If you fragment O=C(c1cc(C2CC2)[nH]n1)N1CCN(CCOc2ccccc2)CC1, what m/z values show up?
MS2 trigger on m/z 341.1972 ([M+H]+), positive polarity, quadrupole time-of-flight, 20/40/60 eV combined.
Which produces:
77.0386 <23> [C6H5+] / 113.1079 <4> [C6H13N2+] /
121.0651 <2> [C8H9O+] / 134.0716 <8> [C7H8N3+] /
135.0558 <73> [C7H7N2O+] / 164.1073 <3> [C10H14NO+] /
178.0980 <20> [C9H12N3O+] / 204.1136 <19> [C11H14N3O+] /
207.1496 <7> [C12H19N2O+] / 247.1555 <3> [C13H19N4O+] /
298.1553 <25> [C17H20N3O2+] / 341.1982 <100> [C19H25N4O2+]
Collision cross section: 192.6
